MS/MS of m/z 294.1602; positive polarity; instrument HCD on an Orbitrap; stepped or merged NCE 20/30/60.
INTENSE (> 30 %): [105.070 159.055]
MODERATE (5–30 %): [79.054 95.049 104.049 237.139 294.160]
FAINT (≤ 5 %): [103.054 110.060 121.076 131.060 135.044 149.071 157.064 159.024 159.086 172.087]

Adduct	[M+H]+
Formula	C18H19N3O
Smiles	C(c1cccc(C)c1)N(C)C(=O)c1cnn2ccc(C)cc12
